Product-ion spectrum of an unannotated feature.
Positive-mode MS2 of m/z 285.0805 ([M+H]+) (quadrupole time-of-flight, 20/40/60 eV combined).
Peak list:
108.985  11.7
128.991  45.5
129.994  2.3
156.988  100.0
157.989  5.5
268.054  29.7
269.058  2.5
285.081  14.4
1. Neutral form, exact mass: 284.0728
2. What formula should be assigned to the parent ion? C13H15ClFN2O2+
3. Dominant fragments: 268.054 C13H12ClFNO2+, 156.988 C7H3ClFO+, 128.991 C6H3ClF+
4. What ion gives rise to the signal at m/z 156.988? C7H3ClFO+
5. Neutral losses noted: H3N (ammonia) to 268.054
6. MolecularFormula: C13H14ClFN2O2
7. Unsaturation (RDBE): 7
8. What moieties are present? amide, benzene ring, pyrrolidine, aryl fluoride, aryl chloride
9. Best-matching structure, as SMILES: CC1CN(C(=O)c2ccc(Cl)c(F)c2)CC1C(N)=O
10. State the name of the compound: (3S,4S)-1-(4-chloro-3-fluorobenzoyl)-4-methylpyrrolidine-3-carboxamide
